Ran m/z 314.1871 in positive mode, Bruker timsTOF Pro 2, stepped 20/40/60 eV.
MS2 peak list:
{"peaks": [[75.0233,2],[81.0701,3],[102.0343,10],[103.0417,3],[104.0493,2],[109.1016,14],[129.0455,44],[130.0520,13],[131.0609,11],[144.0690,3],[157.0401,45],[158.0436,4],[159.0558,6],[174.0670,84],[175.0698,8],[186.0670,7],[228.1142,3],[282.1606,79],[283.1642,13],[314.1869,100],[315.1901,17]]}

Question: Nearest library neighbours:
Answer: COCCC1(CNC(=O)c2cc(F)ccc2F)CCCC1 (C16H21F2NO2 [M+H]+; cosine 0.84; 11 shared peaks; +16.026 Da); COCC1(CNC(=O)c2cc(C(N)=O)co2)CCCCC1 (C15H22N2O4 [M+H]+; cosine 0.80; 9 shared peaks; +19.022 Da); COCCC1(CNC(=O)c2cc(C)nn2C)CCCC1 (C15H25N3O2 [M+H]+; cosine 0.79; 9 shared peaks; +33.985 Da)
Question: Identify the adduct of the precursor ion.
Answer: [M+H]+
Question: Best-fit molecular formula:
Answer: C18H23N3O2
Question: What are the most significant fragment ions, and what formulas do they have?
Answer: 282.1606 C17H20N3O+, 186.0670 C10H8N3O+, 174.0670 C9H8N3O+, 159.0558 C9H7N2O+, 157.0401 C9H5N2O+, 131.0609 C8H7N2+, 129.0455 C8H5N2+, 109.1016 C8H13+
Question: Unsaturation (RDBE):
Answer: 9
Question: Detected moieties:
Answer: amide; methoxy; pyridine
Question: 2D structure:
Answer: COC1CCC(CCNC(=O)c2ccnc3ccncc23)CC1
